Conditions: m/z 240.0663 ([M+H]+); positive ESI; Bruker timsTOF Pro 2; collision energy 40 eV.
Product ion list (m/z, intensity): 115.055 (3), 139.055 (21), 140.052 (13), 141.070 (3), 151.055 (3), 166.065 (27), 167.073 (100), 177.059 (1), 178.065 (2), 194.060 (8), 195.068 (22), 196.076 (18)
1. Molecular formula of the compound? C14H9NO3
2. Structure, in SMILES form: c1(C(=O)O)ccc2noc(-c3ccccc3)c2c1
